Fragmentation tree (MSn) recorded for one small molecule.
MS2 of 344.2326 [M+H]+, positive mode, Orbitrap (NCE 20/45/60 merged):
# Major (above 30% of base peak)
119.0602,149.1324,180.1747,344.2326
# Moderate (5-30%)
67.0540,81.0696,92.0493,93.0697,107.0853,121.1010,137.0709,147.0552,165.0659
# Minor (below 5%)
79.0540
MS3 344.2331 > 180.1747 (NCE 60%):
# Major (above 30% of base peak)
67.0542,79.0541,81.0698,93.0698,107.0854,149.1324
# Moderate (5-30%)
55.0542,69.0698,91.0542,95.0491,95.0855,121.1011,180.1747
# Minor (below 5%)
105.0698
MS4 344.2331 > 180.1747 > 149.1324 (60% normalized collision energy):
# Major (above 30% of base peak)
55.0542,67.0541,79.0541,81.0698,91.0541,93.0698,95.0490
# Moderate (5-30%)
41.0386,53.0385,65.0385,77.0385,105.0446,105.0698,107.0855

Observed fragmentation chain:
C20H30N3O2+ -(C8H8N2O2)-> C12H22N+ -(CH5N)-> C11H17+
FORMULA: C20H29N3O2
SMILES: CN(CC12CC3CC(CC(C3)C1)C2)C(=O)c1cn[nH]c1C1CCOC1
